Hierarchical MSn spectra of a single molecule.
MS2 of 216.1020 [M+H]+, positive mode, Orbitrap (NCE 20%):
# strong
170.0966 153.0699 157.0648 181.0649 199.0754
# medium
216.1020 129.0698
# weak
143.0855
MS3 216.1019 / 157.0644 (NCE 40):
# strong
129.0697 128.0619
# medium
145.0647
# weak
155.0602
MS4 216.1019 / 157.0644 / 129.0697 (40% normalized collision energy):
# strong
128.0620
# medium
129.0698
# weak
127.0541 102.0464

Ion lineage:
C13H14NO2+, minus C2H5NO gives C11H9O+, minus CO gives C10H9+
formula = C13H13NO2
smiles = NC(Cc1cccc2ccccc12)C(=O)O
